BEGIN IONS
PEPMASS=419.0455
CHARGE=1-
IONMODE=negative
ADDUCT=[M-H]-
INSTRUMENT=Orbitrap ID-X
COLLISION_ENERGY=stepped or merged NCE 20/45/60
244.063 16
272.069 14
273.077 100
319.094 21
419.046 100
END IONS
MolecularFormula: C22H14Cl2N4O. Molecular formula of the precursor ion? C22H13Cl2N4O-. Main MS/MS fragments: 273.077 C16H9N4O-, 244.063 C13H11ClN3-. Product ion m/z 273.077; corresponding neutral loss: C6H4Cl2. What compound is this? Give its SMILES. O=C(Nc1ccc2[nH]nc(-c3ccc4[nH]ccc4c3)c2c1)c1c(Cl)cccc1Cl. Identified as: MD2-TLR4-IN-1.
